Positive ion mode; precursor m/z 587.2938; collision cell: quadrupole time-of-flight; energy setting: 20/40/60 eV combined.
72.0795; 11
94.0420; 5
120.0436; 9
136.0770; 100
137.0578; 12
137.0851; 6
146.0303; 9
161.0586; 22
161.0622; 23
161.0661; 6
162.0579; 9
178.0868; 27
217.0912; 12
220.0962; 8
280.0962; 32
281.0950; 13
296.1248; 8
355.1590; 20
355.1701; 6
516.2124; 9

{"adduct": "[2M+H]+", "neutral_mass": "293.1427", "formula": "C16H20FNO3", "smiles": "COC1CC(CO)N(C(=O)CC=Cc2ccccc2F)C1", "name": "4-(2-fluorophenyl)-1-[(2S,4S)-2-(hydroxymethyl)-4-methoxypyrrolidin-1-yl]but-3-en-1-one"}
